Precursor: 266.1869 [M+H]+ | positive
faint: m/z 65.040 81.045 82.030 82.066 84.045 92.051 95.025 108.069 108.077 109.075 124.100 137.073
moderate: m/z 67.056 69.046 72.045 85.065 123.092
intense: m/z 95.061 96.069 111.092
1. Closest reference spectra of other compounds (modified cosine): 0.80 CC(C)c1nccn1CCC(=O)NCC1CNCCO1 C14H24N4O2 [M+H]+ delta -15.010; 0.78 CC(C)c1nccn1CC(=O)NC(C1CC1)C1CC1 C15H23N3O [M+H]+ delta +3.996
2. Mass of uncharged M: 265.1790
3. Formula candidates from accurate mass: C11H24FN3O3 (-2.1 ppm), C14H23N3O2 (+2.2 ppm), C12H28NO3P (-4.0 ppm), C7H20FN9O (+8.1 ppm); 7 CHNOPSFCl formulas within 10 ppm
4. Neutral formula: C14H23N3O2
5. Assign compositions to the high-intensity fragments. 123.092 C7H11N2+; 111.092 C6H11N2+; 96.069 C5H8N2+; 95.061 C5H7N2+; 85.065 C5H9O+
6. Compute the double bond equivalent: 5
7. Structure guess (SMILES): CC(C)c1nccn1CCC(=O)NC1CCCOC1
8. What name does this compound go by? N-[(3R)-oxan-3-yl]-3-[2-(propan-2-yl)-1H-imidazol-1-yl]propanamide
9. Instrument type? Bruker timsTOF Pro 2
10. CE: 60 eV
11. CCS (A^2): 166.2
